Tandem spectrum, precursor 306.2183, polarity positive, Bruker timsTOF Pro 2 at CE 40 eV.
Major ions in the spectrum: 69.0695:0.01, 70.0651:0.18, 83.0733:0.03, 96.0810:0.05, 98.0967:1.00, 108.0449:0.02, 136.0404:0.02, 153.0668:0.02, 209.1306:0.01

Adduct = [M+H]+
Formula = C17H27N3O2
Groups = amide, tertiary amine, pyridine, piperidine
Smiles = c1(C)cc(C(=O)N(CC(C)C)C2CCN(C)CC2)cc(O)n1
